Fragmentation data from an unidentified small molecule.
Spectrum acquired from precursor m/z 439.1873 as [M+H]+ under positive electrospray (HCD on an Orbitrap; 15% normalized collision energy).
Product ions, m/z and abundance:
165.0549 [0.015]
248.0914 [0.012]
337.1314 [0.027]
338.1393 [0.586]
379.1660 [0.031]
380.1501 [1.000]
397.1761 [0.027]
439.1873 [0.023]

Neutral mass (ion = [M+H]+): 439.1873 - 1.0073 = 438.1800 Da.
Q: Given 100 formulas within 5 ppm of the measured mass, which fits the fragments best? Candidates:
C16H28ClFN6O5 +1.5 ppm, 98%
C15H28FN6O6P +1.9 ppm, 98%
C14H30ClF3N6O2S +2.0 ppm, 98%
C24H26N2O6 +2.1 ppm, 99%
C24H26N2O6 was retained as the molecular formula: +2.1 ppm, RDBE 13, best fragment agreement.
Fragment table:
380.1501 C22H22NO5+, loss of C2H5NO
379.1660 C22H23N2O4+, loss of C2H4O2
338.1393 C20H20NO4+, loss of C4H7NO2
The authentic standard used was Brasiliamide A, C24H26N2O6, SMILES COc1cc(CC(=CNC(C)=O)N(CC(=O)Cc2ccccc2)C(C)=O)cc2c1OCO2.
